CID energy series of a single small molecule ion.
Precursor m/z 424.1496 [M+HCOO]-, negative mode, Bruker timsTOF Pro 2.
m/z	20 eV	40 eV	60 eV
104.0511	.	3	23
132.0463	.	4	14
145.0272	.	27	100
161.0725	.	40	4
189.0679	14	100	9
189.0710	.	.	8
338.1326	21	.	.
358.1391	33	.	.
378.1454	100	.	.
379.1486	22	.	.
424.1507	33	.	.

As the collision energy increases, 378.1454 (C19H19F3N3O2-) gives way to 145.0272 (C7H4F3-) as the dominant ion.
{"fragments": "378.1454 C19H19F3N3O2-; 161.0725 C9H9N2O-; 145.0272 C7H4F3-; 104.0511 C7H6N-", "formula": "C19H20F3N3O2", "smiles": "CNC(=O)c1cccc(CNC(=O)NC(C)c2ccc(C(F)(F)F)cc2)c1"}
